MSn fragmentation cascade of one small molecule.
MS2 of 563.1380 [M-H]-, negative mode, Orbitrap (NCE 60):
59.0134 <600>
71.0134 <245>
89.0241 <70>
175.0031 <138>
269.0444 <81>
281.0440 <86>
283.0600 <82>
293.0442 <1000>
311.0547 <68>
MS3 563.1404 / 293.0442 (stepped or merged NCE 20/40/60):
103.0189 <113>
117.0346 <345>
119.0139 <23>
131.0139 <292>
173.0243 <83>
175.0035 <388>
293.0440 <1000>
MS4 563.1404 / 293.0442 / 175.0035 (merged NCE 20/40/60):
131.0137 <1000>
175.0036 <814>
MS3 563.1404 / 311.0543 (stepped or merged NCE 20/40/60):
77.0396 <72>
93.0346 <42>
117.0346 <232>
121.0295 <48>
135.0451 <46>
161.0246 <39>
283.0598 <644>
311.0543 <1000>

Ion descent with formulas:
C26H27O14-, minus C9H18O9 gives C17H9O5-, minus C8H6O gives C9H3O4-
C26H27O14-, minus C9H16O8 gives C17H11O6-
Formula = C26H28O14
Smiles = O=c1cc(-c2ccc(O)cc2)oc2cc(O)c(C3OC(CO)C(O)C(O)C3OC3OCC(O)C(O)C3O)c(O)c12
Name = Isovitexin 2''-O-arabinoside
